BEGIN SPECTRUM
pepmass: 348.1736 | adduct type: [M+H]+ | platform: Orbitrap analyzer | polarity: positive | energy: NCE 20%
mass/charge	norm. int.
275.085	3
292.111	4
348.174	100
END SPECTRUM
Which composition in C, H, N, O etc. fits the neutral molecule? C18H25N3O2S
Identify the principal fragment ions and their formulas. 292.111 C14H18N3O2S+, 275.085 C14H15N2O2S+
Which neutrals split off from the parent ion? C4H8 (butene) to 292.111
Anyone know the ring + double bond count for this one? 8
Which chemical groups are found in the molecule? amide, benzene ring, pyrrolidine, thiazole
Report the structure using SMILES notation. CCOc1ccc2nc(N3CCC(C(=O)NC(C)(C)C)C3)sc2c1
What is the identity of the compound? N-tert-butyl-1-(6-ethoxy-1,3-benzothiazol-2-yl)pyrrolidine-3-carboxamide
